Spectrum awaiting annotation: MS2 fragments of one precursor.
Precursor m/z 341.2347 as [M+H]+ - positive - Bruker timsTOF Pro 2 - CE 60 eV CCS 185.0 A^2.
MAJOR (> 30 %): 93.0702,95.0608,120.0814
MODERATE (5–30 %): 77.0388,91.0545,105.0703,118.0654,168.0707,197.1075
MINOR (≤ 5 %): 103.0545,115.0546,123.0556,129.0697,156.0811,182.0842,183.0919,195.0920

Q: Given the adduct [M+H]+, what is the neutral mass? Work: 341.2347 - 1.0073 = 340.2274 Da.
How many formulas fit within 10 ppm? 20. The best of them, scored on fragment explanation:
C18H33N2O2P -1.6 ppm, 91%
C20H28N4O +3.3 ppm, 98%
C13H25FN10 +7.8 ppm, 91%
Best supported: C20H28N4O, mass error +3.3 ppm, RDBE 9.
Consistent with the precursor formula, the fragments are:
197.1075 C13H13N2+, loss of C7H16N2O
182.0842 C12H10N2+, loss of C8H19N2O
120.0814 C8H10N+, loss of C12H19N3O
118.0654 C8H8N+, loss of C12H21N3O
105.0703 C8H9+, loss of C12H20N4O
95.0608 C5H7N2+, loss of C15H22N2O
93.0702 C7H9+, loss of C13H20N4O
91.0545 C7H7+, loss of C13H22N4O; benzyl/tropylium
77.0388 C6H5+, loss of C14H24N4O; phenyl
The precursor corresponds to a C20H28N4O species with structure Cn1cc(CC(=O)NCc2ccccc2CN2CCCCCC2)cn1.
